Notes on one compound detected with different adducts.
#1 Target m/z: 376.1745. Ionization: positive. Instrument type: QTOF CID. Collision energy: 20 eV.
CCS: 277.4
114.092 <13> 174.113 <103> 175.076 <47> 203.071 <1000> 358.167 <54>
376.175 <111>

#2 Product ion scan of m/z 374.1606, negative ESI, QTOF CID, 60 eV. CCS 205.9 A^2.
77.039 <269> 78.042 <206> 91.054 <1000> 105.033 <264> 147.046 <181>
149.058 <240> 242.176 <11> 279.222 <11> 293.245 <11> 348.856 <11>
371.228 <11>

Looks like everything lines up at 375.1672 from 376.1745 as [M+H]+; 375.1679 from 374.1606 as [M-H]- neutral.
{"formula": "C20H25NO6", "fragments": "from the [M-H]- precursor, 147.046 C9H7O2-; 105.033 C7H5O-; 91.054 C7H7-; 77.039 C6H5-", "smiles": "O=C(O)CCN(C(=O)C1CC1c1ccc2c(c1)OCCO2)C1CCOCC1"}
